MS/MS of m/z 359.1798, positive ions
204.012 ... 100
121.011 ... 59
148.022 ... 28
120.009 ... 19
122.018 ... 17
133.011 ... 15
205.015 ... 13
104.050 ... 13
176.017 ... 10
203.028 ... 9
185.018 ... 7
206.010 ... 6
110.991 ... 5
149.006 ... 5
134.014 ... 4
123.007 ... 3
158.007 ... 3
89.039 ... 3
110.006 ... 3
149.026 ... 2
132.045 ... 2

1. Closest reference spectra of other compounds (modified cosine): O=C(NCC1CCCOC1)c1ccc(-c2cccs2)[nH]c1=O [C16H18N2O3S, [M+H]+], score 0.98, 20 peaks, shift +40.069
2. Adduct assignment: [M+H]+
3. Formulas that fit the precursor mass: C15H29F2O5P (+1.3 ppm), C20H26N2O2S (+2.9 ppm), C15H24F2N6S (-7.3 ppm); 67 CHNOPSFCl formulas within 10 ppm
4. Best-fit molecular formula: C20H26N2O2S
5. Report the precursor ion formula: C20H27N2O2S+
6. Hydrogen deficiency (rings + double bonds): 9
7. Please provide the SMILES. CC(C)CN(C(=O)c1ccc(-c2cccs2)[nH]c1=O)C1CCCCC1
8. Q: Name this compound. N-cyclohexyl-N-(2-methylpropyl)-2-oxo-6-(thiophen-2-yl)-1,2-dihydropyridine-3-carboxamide
9. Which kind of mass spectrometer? Bruker timsTOF Pro 2
10. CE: 60 eV
11. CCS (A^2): 189.8
